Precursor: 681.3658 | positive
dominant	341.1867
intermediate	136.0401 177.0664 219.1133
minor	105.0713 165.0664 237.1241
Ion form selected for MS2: [2M+H]+. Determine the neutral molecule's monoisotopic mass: 340.1787. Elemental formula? C20H24N2O3. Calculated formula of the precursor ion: C40H49N4O6+. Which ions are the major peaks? 341.1867 C20H25N2O3+, 219.1133 C12H15N2O2+, 177.0664 C9H9N2O2+, 136.0401 C7H6NO2+. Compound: 1-methyl-4-[4-(2-phenylethoxy)piperidine-1-carbonyl]-1,2-dihydropyridin-2-one. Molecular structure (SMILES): Cn1ccc(C(=O)N2CCC(OCCc3ccccc3)CC2)cc1=O. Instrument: Bruker timsTOF Pro 2. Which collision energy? stepped 20/40/60 eV. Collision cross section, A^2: 266.1.
